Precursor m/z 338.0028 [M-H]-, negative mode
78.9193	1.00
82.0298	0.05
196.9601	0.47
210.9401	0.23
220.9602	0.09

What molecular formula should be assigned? C14H14BrNO4. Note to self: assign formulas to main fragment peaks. 210.9401 C8H4BrO2-, 196.9601 C8H6BrO-, 82.0298 C4H4NO-, 78.9193 Br-. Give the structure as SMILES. COC(=O)C1(NC(=O)C2COc3ccc(Br)cc32)CC1. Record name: methyl 1-(5-bromo-2,3-dihydro-1-benzofuran-3-amido)cyclopropane-1-carboxylate. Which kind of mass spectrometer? Bruker timsTOF Pro 2. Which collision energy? 40 eV. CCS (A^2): 167.7.
